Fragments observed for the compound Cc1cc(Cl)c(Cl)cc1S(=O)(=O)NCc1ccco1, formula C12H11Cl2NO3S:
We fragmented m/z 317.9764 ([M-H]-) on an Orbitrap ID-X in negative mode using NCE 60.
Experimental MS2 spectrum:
63.9618 / 46 O2S-
64.9697 / 100 HO2S-
158.9764 / 37
